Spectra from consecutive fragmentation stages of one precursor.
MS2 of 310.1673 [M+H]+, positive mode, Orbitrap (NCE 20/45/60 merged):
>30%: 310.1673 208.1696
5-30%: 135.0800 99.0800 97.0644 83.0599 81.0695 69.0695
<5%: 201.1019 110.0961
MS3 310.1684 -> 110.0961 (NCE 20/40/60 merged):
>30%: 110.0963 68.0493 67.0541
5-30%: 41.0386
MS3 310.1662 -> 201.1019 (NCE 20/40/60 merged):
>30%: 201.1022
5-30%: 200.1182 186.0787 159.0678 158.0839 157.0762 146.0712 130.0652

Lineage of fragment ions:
C16H25ClN3O+ -(C9H13ClN2O)-> C7H12N+
Assigned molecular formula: C16H24ClN3O. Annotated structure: Clc1cnn(C2CC3CCC(C2)N3CC2CCOCC2)c1.
